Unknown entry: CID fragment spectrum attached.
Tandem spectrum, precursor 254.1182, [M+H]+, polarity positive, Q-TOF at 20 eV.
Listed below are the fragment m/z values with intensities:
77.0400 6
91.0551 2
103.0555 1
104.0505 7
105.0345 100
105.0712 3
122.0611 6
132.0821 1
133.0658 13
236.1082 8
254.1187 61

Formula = C16H15NO2
Smiles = O=C(NC1(c2ccccc2)COC1)c1ccccc1
Name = N-(3-phenyloxetan-3-yl)benzamide
